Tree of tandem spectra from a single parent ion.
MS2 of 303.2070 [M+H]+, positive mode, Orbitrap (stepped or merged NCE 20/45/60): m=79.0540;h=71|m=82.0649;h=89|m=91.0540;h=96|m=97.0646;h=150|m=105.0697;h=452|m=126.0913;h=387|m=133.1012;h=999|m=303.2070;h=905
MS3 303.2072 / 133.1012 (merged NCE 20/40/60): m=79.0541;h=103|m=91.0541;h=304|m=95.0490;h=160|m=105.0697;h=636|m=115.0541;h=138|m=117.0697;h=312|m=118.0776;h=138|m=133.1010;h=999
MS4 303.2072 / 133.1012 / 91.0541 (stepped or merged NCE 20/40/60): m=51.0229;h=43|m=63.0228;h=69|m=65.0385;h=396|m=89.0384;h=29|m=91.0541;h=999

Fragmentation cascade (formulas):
C18H27N2O2+, minus C8H14N2O2 gives C10H13+, minus C3H6 gives C7H7+
{"formula": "C18H26N2O2", "smiles": "CC(C)c1ccc(CNC(=O)C23CCOCC2CNC3)cc1", "name": "rac-(3aR,7aR)-N-{[4-(propan-2-yl)phenyl]methyl}-octahydropyrano[3,4-c]pyrrole-7a-carboxamide"}
